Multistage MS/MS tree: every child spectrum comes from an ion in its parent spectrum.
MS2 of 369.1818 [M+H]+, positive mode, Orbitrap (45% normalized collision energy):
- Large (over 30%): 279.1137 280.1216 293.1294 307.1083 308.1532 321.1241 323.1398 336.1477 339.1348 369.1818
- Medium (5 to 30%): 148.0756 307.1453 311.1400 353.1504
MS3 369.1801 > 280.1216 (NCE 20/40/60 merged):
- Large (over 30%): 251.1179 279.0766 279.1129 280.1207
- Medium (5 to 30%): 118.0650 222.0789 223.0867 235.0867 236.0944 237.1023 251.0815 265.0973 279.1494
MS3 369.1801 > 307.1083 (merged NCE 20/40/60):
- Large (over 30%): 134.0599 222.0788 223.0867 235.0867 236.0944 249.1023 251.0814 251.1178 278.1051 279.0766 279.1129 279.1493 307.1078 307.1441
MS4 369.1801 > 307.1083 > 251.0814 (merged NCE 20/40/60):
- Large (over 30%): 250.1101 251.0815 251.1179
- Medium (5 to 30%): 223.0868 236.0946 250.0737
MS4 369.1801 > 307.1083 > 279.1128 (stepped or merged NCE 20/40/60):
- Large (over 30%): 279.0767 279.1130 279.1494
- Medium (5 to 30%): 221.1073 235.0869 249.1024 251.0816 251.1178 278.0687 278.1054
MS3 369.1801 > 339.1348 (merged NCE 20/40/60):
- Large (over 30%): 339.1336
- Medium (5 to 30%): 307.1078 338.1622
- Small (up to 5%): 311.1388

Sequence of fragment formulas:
C21H25N2O4+ -(C4H9O2)-> C17H16N2O2+
C21H25N2O4+ -(C3H10O)-> C18H15N2O3+ -(C3H4O)-> C15H11N2O2+
C21H25N2O4+ -(C3H10O)-> C18H15N2O3+ -(CO)-> C17H15N2O2+
C21H25N2O4+ -(C2H6)-> C19H19N2O4+
formula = C21H24N2O4
name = Tubulin inhibitor 1
smiles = CCOc1ccc(-c2cn(C)nc2-c2cc(OC)c(OC)c(OC)c2)cc1
